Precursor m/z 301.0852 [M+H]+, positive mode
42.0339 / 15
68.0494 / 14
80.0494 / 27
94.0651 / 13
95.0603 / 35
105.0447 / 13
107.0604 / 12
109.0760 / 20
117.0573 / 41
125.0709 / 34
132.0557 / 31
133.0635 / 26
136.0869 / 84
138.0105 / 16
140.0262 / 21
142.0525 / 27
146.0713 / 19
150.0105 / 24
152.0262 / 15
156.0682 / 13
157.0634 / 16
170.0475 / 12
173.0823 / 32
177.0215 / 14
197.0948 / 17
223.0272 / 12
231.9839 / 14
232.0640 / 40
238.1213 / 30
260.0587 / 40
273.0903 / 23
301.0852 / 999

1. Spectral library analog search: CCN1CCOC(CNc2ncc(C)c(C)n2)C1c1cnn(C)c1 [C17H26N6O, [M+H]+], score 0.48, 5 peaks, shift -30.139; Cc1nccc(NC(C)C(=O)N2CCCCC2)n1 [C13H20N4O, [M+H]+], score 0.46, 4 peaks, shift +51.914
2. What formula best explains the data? C15H13ClN4O
3. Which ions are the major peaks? 173.0823 C9H9N4+; 95.0603 C5H7N2+
4. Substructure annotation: benzene ring; pyrazole; aryl chloride
5. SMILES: Cc1cc(C)n(-c2nccnc2Oc2ccc(Cl)cc2)n1
6. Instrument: Orbitrap ID-X
7. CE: NCE 20/45/60 merged
